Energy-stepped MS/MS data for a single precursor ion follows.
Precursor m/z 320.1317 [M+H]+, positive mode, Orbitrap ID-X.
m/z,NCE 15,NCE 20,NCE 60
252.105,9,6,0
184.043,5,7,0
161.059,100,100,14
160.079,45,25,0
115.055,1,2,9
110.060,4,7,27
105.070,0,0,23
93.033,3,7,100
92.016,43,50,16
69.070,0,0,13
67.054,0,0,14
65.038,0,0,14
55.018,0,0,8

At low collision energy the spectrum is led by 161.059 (C10H9O2+); at high energy, 93.033 (C6H5O+) takes over.
FORMULA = C17H21NO3S
SMILES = O=C(CSC1CCCC1)NCC(c1ccco1)c1ccco1
